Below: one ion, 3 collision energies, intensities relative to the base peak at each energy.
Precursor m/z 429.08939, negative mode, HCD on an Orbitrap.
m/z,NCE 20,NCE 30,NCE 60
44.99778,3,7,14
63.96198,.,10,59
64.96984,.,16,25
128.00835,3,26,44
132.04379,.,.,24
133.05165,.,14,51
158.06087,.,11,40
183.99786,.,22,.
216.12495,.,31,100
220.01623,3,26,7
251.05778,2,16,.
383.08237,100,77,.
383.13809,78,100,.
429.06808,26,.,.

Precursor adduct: [M+HCOO]-
List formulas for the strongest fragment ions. 383.08237 C17H20ClN2O4S-
Write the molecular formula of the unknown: C17H21ClN2O4S
Structure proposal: CN(C(=O)CNC(=O)C=Cc1cccc(Cl)c1)C1CCS(=O)(=O)CC1
